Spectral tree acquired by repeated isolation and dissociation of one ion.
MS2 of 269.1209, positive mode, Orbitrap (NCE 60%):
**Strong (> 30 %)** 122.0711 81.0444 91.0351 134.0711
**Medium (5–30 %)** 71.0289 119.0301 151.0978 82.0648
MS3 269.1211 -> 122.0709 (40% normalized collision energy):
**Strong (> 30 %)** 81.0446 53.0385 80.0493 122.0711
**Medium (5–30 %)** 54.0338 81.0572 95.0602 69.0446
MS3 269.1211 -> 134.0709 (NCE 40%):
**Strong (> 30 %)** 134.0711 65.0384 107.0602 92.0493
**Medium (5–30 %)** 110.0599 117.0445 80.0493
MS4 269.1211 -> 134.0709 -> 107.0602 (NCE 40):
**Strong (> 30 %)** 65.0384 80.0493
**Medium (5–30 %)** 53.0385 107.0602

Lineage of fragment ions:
C12H15F2N4O+ -(C6H7F2NO)-> C6H8N3+
C12H15F2N4O+ -(C5H7F2NO)-> C7H8N3+ -(CHN)-> C6H7N2+
Adduct: [M+H]+
Formula: C12H14F2N4O
Smiles: Nc1ncc2c(n1)CCN(C(=O)C1CC1C(F)F)C2
